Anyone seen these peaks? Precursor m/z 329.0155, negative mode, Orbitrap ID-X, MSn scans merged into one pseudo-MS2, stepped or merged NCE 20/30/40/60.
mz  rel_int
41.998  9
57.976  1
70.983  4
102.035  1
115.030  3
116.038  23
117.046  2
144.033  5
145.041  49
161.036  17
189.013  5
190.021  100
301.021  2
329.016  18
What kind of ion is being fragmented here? [M-H]-
Which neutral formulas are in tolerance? C9H10F3N2O6P (-0.2 ppm), C16H11ClN2O2S (-0.6 ppm), C8H6F4N4O6 (+1.3 ppm), C9H11FO12 (-2.1 ppm), C11H14ClF2O5P (-2.3 ppm); 57 CHNOPSFCl formulas within 5 ppm
What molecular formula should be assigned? C16H11ClN2O2S
Compound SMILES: O=C(CSc1nc(=O)c2ccccc2[nH]1)c1ccc(Cl)cc1
